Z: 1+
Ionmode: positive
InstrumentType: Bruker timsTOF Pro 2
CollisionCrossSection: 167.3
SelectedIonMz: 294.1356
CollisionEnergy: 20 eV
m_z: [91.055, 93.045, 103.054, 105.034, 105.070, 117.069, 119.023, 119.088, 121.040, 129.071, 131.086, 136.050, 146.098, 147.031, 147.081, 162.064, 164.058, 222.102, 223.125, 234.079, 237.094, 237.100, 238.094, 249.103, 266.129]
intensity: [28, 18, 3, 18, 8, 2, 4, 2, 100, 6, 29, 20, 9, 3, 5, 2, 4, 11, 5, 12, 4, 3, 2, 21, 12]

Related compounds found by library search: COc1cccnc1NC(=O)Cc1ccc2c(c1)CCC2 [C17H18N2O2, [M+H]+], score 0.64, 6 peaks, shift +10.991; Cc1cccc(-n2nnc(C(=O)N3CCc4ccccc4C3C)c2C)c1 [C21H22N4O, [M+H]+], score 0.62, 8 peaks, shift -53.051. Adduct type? [M+H]+. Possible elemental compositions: C13H16FN5O2 (-1.6 ppm), C16H15N5O (+2.3 ppm), C8H16F5N5O (+2.8 ppm), C13H21F2NO2S (+7.6 ppm), C13H25ClNO2P (-9.6 ppm); 23 CHNOPSFCl formulas within 10 ppm. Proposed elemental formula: C16H15N5O. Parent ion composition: C16H16N5O+. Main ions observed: 234.079 C13H8N5+, 131.086 C10H11+, 91.055 C7H7+. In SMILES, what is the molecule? O=C(NCC1(c2ccccc2)CC1)c1cccn2nnnc12.
